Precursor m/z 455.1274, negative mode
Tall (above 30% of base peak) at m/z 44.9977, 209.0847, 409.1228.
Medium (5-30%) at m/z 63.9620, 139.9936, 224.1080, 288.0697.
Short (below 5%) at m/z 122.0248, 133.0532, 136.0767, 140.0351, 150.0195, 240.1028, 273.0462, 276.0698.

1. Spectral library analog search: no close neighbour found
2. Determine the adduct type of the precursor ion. [M+HCOO]-
3. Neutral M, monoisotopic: 410.1300
4. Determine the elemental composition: C22H22N2O4S
5. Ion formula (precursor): C23H23N2O6S-
6. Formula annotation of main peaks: 409.1228 C22H21N2O4S-, 288.0697 C15H14NO3S-, 139.9936 C6H4O2S-
7. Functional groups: amide; methoxy; aniline nitrogen; sulfonamide; benzene ring
8. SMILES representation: COc1ccccc1N(C)S(=O)(=O)c1ccc(C(=O)NCc2ccccc2)cc1
9. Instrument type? Orbitrap ID-X, MSn scans merged into one pseudo-MS2
10. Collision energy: stepped or merged NCE 15/20/40/60
